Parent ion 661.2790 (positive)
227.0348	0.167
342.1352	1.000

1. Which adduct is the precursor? [2M+Na]+
2. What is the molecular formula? C15H18FN5O2
3. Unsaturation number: 9
4. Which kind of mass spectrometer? Bruker timsTOF Pro 2
5. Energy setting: 20/40/60 eV combined
6. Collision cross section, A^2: 258.4
